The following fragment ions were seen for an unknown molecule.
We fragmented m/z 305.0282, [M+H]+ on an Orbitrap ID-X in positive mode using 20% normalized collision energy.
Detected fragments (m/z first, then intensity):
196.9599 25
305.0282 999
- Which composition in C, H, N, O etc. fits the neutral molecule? C14H13BrN2O
- Report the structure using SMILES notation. Cc1ccc(C(=O)NCc2cccnc2)cc1Br
